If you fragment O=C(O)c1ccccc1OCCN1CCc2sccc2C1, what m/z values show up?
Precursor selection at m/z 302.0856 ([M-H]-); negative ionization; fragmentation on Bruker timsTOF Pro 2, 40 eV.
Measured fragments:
Mass;I;assignment
93.0349;100;C6H5O-
109.0121;38;C6H5S-
136.0208;6;
136.0244;16;C7H6NS-
138.0357;4;
